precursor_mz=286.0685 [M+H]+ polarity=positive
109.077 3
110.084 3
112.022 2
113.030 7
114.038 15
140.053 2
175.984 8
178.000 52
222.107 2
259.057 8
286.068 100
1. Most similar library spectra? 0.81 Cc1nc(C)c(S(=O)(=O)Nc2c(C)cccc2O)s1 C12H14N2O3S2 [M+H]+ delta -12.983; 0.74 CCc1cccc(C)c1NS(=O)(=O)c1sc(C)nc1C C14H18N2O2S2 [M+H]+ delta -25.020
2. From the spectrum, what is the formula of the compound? C11H15N3O2S2
3. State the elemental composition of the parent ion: C11H16N3O2S2+
4. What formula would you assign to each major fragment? 259.057 C10H15N2O2S2+, 178.000 C5H8NO2S2+, 175.984 C5H6NO2S2+, 114.038 C5H8NS+, 113.030 C5H7NS+, 110.084 C6H10N2+, 109.077 C6H9N2+
5. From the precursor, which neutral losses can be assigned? CHN (hydrogen cyanide) to 259.057
6. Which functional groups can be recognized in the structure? nitrile; sulfonamide; thiazole
7. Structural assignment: CCc1ncc(S(=O)(=O)NC2(C#N)CC2(C)C)s1
8. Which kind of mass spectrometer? Bruker timsTOF Pro 2
9. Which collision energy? 20 eV
10. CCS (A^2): 161.9
